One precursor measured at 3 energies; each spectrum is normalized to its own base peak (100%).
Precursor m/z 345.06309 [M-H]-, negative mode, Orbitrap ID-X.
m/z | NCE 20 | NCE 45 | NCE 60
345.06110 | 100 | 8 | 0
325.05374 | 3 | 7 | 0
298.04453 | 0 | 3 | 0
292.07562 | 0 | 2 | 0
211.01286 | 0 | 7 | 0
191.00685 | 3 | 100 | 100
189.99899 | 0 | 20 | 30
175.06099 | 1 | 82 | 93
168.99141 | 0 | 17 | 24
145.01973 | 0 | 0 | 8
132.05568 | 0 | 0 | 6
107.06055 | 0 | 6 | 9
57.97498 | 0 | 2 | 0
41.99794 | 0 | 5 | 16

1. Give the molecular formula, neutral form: C16H12F2N4OS
2. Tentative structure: Cc1ncnc(C(=O)Nc2nc(-c3ccc(F)cc3F)cs2)c1C
